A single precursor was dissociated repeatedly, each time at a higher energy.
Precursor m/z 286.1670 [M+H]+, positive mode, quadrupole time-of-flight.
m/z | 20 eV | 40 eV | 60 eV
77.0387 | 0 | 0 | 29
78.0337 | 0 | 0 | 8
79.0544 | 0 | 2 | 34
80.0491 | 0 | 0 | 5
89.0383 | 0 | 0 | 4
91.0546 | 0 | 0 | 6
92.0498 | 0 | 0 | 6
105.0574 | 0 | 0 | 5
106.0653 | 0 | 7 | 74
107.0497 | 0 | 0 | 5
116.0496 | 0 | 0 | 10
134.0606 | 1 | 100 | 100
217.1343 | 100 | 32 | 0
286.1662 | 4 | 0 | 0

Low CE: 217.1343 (C13H17N2O+) most intense. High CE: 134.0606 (C8H8NO+) most intense.
FRAGMENTS	217.1343 C13H17N2O+, 134.0606 C8H8NO+, 116.0496 C8H6N+, 106.0653 C7H8N+, 79.0544 C6H7+, 77.0387 C6H5+
FORMULA	C15H19N5O
SMILES	NC(=O)c1cccc(CN2CCCCC2c2nc[nH]n2)c1
